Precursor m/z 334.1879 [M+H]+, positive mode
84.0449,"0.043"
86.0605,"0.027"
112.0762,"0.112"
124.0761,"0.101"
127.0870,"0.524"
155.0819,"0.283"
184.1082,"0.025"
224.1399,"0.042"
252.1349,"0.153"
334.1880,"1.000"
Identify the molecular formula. C16H23N5O3
Key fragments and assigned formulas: 155.0819 C7H11N2O2+, 127.0870 C6H11N2O+, 112.0762 C6H10NO+
In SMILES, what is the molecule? CC1(C)NC(=O)N(CCN2CCC(c3nc(C4CC4)no3)C2)C1=O
Instrument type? Bruker timsTOF Pro 2
Collision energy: stepped 20/40/60 eV
CCS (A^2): 186.0
